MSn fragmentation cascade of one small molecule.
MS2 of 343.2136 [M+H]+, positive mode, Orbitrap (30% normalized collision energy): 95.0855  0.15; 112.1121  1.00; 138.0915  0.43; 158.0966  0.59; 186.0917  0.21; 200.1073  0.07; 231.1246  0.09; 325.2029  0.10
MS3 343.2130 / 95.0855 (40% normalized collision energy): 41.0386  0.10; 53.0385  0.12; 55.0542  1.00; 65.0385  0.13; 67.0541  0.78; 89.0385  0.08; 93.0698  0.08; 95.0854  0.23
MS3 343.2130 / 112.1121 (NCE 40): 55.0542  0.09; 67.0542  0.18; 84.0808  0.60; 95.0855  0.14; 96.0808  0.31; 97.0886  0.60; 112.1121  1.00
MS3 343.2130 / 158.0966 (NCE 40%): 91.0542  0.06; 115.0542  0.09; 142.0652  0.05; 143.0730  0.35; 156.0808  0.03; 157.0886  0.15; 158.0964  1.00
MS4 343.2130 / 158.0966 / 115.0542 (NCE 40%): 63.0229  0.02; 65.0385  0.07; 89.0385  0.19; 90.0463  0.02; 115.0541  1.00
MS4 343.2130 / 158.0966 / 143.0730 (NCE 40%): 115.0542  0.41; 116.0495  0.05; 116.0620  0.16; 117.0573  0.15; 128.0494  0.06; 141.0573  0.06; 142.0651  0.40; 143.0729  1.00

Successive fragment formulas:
C19H27N4O2+, minus C12H16N4O2 gives C7H11+
C19H27N4O2+, minus C12H13N3O2 gives C7H14N+
What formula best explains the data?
C19H26N4O2
Structure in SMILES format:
Cc1c(CC(=O)N2CCCC2C(C)(C)O)nnn1-c1ccc(C)cc1
